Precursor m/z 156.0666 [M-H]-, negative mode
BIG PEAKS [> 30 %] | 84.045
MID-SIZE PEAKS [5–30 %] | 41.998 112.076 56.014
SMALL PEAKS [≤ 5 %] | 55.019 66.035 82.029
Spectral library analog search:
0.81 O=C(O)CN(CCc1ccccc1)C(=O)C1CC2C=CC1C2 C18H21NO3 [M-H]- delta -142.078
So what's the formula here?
C7H11NO3
Determine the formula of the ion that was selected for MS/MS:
C7H10NO3-
Q: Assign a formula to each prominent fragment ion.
112.076 C6H10NO-, 84.045 C4H6NO-, 41.998 CNO-
Identify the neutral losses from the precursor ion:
CO2 (carbon dioxide) to 112.076
Key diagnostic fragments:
41.998 = cyanate
What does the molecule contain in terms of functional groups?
carboxylic acid, amide
SMILES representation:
C(=O)(NC)C1(C(=O)O)CCC1
Which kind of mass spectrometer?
Orbitrap ID-X
CE:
60% (normalized)
